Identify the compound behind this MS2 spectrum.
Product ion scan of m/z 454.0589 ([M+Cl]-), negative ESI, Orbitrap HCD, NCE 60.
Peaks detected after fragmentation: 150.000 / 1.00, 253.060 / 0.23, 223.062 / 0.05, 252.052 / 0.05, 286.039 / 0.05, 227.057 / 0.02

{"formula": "C17H17N5O6S", "smiles": "O=[N+]([O-])c1ccc(CSc2ncnc3c2ncn3C2OC(CO)C(O)C2O)cc1"}
